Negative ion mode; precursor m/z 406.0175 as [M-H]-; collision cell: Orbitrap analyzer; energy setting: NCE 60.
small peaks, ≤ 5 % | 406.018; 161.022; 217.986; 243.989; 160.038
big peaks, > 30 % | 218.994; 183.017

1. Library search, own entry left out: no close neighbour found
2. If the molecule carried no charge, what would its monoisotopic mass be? 407.0260
3. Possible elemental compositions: C12H9F3N5O6P (+1.3 ppm), C13H14NO12P (-1.4 ppm), C16H8ClF6N3O (-3.0 ppm), C9H7F6N7O3S (+3.1 ppm), C13H18Cl2F2NO5P (-4.9 ppm); 121 CHNOPSFCl formulas within 5 ppm
4. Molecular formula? C16H8ClF6N3O
5. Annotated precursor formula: C16H7ClF6N3O-
6. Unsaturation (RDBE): 11
7. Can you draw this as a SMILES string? O=C(Nc1ccc(C(F)(F)F)cc1)c1cc(Cl)cc2[nH]c(C(F)(F)F)nc12
